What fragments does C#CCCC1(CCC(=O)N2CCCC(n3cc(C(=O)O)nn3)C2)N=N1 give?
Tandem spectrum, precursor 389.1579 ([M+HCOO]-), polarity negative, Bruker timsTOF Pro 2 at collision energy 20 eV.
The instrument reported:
pk 131.0616 10
pk 158.0696 17
pk 316.1460 15
pk 345.1673 100
pk 346.0335 4
